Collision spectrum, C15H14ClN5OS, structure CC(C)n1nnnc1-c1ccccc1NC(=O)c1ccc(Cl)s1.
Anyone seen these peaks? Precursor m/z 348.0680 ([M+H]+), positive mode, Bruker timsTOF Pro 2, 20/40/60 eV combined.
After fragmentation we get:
72.9848:71 116.9566:58[C4H2ClS+] 144.9518:999[C5H2ClOS+] 263.0050:23 306.0220:26[C12H9ClN5OS+] 348.0691:40[C15H15ClN5OS+]
CCS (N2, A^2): 179.2
